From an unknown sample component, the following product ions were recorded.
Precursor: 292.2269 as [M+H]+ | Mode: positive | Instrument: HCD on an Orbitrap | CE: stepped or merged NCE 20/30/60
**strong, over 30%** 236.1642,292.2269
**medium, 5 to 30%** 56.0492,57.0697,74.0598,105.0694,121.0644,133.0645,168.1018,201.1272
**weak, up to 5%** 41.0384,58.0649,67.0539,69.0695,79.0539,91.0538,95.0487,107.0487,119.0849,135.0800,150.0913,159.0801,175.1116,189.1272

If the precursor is [M+H]+, then M = 292.2269 - 1.0073 = 291.2196 Da.
We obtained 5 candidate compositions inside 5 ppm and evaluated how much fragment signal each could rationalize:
C18H29NO2 -0.7 ppm, 91%
C13H30ClN5 +2.2 ppm, 24%
C11H26FN7O +4.6 ppm, 34%
Fragment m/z 168.1018 (C9H14NO2+) is derivable from C18H29NO2 only; C11H26FN7O lacks the atoms for it.
Of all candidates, C18H29NO2 explains the product ions best (-0.7 ppm, RDBE 5).
What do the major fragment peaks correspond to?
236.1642 C14H22NO2+, loss of butene (C4H8)
201.1272 C14H17O+, loss of C4H13NO
168.1018 C9H14NO2+, loss of C9H16
133.0645 C9H9O+, loss of C9H21NO
105.0694 C8H9+, loss of C10H21NO2
74.0598 C3H8NO+, loss of C15H22O
56.0492 C3H6N+, loss of C15H24O2
Superclass/class: Benzenoids > Phenol ethers
Identified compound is penbutolol; C18H29NO2; CC(C)(C)NCC(O)COc1ccccc1C1CCCC1
Stereochemistry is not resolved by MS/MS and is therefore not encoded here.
